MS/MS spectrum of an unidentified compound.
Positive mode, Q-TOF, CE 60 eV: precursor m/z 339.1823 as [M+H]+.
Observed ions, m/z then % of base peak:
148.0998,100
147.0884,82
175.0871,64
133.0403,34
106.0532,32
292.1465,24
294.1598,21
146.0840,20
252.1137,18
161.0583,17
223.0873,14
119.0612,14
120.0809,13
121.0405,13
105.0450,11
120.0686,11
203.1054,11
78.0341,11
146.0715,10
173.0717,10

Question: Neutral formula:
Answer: C19H22N4O2
Question: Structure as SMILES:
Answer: NC(=O)C(Cc1ccccc1)NC(=O)c1ccc(N2CCCC2)nc1
